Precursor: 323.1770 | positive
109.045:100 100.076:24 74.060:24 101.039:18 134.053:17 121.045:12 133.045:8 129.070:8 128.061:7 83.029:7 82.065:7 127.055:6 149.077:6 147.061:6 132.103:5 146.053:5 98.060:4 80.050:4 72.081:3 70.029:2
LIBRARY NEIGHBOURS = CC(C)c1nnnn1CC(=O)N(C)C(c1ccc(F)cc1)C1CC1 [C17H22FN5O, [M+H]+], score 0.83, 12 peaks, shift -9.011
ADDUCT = [M+H]+
NEUTRAL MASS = 322.1693
FORMULA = C17H23FN2O3
SMILES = COCC1CN(C(=O)NCC2(c3ccccc3F)CC2)CCO1
INSTRUMENT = Bruker timsTOF Pro 2
COLLISION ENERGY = 60 eV
CCS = 169.8
